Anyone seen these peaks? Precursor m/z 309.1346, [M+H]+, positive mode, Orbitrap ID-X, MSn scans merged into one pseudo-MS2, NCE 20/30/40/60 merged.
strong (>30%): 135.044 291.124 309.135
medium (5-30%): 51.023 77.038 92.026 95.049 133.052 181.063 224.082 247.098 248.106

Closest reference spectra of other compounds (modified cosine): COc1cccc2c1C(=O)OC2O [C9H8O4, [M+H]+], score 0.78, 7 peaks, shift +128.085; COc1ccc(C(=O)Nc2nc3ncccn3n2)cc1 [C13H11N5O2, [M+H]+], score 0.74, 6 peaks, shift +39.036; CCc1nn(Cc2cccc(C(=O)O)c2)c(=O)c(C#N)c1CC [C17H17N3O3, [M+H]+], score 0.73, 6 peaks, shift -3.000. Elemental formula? C17H16N4O2. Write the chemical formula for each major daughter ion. 291.124 C17H15N4O+; 135.044 C8H7O2+; 95.049 C6H7O+. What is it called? N-{2-CYCLOPROPYL-[1,2,4]TRIAZOLO[1,5-A]PYRIDIN-8-YL}-4-METHOXYBENZAMIDE. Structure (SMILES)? COc1ccc(C(=O)Nc2cccn3nc(C4CC4)nc23)cc1.
